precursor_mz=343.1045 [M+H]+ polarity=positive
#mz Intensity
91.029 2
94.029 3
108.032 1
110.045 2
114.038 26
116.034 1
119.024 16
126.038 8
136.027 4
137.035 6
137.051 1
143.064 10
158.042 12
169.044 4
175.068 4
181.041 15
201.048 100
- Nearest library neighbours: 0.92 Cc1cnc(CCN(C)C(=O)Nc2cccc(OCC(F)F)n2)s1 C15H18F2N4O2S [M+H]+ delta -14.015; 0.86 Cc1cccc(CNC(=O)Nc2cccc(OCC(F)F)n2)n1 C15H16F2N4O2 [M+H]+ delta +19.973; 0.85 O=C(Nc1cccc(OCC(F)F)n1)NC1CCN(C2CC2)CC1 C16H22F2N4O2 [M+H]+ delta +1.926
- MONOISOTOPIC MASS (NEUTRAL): 342.0962
- Which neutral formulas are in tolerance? C14H16F2N4O2S (+3.0 ppm), C13H18ClF3N2O3 (+4.1 ppm), C17H21ClFO2P (+6.0 ppm), C12H24FN2O2PS2 (-8.4 ppm); 87 CHNOPSFCl formulas within 10 ppm
- Neutral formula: C14H16F2N4O2S
- Exercise: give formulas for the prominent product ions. 201.048 C8H7F2N2O2+, 119.024 C6H3N2O+, 114.038 C5H8NS+
- Structure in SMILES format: CC(CNC(=O)Nc1cccc(OCC(F)F)n1)c1nccs1
- Instrument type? Bruker timsTOF Pro 2
- Which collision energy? 40 eV
- Collision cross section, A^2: 170.2
